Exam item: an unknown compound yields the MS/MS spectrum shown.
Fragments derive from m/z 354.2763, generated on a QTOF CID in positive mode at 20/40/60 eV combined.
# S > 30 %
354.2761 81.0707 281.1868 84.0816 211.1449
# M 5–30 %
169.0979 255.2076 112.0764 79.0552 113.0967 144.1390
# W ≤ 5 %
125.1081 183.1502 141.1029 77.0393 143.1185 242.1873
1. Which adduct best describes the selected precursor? [M+H]+
2. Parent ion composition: C19H36N3O3+
3. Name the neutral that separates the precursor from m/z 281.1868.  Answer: C4H11N
4. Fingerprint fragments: 84.0816 = tetrahydropyridinium (piperidine type)
5. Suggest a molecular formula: C19H35N3O3
6. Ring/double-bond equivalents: 4
7. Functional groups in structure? amide, methoxy, urea, piperidine
8. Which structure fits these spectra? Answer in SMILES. COC1CCC(N(C)C(=O)C2CCCN(C(=O)NCC(C)C)C2)CC1
